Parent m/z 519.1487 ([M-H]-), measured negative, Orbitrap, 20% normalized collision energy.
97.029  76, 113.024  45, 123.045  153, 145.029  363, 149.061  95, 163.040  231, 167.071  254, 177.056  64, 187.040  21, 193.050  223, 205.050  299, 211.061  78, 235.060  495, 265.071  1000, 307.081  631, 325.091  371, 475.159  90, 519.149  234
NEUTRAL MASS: 520.1581
FORMULA: C25H28O12
FRAGMENTS: 307.081 C15H15O7-; 265.071 C13H13O6-; 235.060 C12H11O5-
SMILES: C=C1C(O)CC2C(C(=O)O)=COC(OC3OC(COC(=O)C=Cc4ccc(O)cc4)C(O)C(O)C3O)C12
